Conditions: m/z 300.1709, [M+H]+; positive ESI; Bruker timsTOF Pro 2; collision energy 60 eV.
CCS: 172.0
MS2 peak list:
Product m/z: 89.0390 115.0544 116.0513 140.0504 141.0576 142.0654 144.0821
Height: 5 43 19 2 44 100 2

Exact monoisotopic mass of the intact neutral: 299.1634. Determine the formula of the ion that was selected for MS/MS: C17H22N3O2+. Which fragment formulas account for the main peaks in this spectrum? 142.0654 C10H8N+, 141.0576 C10H7N+, 116.0513 C8H6N+, 89.0390 C7H5+. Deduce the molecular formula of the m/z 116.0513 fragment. C8H6N+. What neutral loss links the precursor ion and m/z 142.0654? C7H14N2O2. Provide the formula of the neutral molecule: C17H21N3O2. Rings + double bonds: 9. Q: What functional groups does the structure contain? amide, methoxy, tertiary amine, benzene ring, pyridine, pyrrolidine. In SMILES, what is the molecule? COCC1(C(N)=O)CCCN1Cc1ccc2ncccc2c1.
